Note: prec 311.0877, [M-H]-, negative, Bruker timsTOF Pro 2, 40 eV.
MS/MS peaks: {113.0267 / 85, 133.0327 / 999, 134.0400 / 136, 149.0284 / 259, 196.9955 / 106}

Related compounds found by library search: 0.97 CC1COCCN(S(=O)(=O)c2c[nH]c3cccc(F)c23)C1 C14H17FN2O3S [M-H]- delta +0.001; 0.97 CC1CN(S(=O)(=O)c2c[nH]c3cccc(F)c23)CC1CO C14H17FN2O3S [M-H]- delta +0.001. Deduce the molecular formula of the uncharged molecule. C14H17FN2O3S. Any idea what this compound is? 4-fluoro-N-(2-methoxyethyl)-N-(prop-2-en-1-yl)-1H-indole-3-sulfonamide. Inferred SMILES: C=CCN(CCOC)S(=O)(=O)c1c[nH]c2cccc(F)c12.
